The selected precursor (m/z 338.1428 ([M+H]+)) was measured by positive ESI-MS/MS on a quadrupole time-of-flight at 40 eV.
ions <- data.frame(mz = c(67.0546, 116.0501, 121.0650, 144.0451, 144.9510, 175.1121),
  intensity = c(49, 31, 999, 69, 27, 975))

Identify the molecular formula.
C17H23NO4S
Fragment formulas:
175.1121 C12H15O+; 144.0451 C9H6NO+; 121.0650 C8H9O+; 116.0501 C8H6N+; 67.0546 C5H7+
Structure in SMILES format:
COc1ccc(C2(C(=O)NC3CCS(=O)(=O)C3)CCCC2)cc1
Compound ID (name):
N-(1,1-dioxo-1lambda6-thiolan-3-yl)-1-(4-methoxyphenyl)cyclopentane-1-carboxamide
